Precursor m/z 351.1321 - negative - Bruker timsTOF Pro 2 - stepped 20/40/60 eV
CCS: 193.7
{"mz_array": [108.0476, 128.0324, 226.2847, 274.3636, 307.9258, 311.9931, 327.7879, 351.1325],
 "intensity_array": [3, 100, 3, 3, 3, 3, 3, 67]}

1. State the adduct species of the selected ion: [M-H]-
2. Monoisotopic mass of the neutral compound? 352.1387
3. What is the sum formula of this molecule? C21H18F2N2O
4. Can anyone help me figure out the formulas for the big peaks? 128.0324 C6H4F2N-
5. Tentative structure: O=C(CNC(c1ccccc1)c1ccccc1)Nc1ccc(F)c(F)c1
